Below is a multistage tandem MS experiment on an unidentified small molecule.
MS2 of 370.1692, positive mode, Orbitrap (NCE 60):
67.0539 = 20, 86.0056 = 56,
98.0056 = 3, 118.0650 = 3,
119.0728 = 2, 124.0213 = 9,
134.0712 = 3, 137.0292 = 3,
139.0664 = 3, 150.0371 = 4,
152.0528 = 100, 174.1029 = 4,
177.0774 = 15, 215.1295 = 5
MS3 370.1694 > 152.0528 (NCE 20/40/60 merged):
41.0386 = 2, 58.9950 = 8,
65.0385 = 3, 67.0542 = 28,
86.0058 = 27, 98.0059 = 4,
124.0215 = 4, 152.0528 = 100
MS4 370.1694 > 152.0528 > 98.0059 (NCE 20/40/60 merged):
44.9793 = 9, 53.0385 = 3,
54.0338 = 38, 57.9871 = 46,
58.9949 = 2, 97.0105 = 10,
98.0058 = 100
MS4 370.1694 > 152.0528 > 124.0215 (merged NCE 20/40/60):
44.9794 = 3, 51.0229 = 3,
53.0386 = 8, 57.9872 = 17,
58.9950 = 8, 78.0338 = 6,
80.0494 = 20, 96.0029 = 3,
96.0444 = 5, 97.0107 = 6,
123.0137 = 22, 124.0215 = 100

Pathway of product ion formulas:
C19H24N5OS+ -(C11H14N4O)-> C8H10NS+ -(C4H6)-> C4H4NS+
C19H24N5OS+ -(C11H14N4O)-> C8H10NS+ -(C2H4)-> C6H6NS+
Question: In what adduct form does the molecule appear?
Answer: [M+H]+
Question: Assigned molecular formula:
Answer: C19H23N5OS
Question: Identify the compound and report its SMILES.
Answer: Cc1cc(C(=O)NC2(c3nccs3)CCCC2)c2cnn(C(C)C)c2n1
